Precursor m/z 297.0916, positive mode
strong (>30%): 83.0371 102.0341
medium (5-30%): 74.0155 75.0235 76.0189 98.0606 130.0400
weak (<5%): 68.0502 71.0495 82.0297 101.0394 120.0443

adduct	[M+H]+
neutral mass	296.0831
formula	C13H16N2O4S
smiles	COC1CN(S(=O)(=O)c2ccc(C#N)cc2)CC1OC
instrument	Bruker timsTOF Pro 2
collision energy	60 eV
ccs	164.3
